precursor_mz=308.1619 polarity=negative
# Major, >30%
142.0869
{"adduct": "[M-H]-", "formula": "C15H23N3O4", "fragments": "142.0869 C7H12NO2-", "smiles": "CC1CC(C(=O)O)CN(C(=O)NC2CC(=O)N(C3CC3)C2)C1", "instrument": "Bruker timsTOF Pro 2", "collision_energy": "40 eV", "ccs": "176.2"}
